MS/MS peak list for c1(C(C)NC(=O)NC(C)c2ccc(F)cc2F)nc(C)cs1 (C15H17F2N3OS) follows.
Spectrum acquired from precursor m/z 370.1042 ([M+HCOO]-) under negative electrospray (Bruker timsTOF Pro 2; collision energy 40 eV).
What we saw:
- ABUNDANT (>30%): 98.007
- LESS ABUNDANT (5-30%): 113.017,113.021,162.036,166.044,167.029,182.042
- LOW ABUNDANCE (<5%): 72.000,111.025,141.016,162.041,165.038,167.018,182.065,241.080
